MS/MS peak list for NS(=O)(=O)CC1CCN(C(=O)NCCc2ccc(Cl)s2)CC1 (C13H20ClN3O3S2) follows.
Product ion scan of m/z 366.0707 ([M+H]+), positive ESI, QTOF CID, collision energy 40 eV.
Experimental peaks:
81.0707 <41.2>[C6H9+] 82.0657 <48.0>[C5H8N+] 95.0501 <20.6>[C6H7O+] 98.0970 <100.0>[C6H12N+] 124.0762 <36.7>[C7H10NO+] 144.9879 <27.1>[C6H6ClS+] 162.0588 <37.4>[C6H12NO2S+] 179.0855 <73.9>[C6H15N2O2S+]
CCS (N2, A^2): 177.3
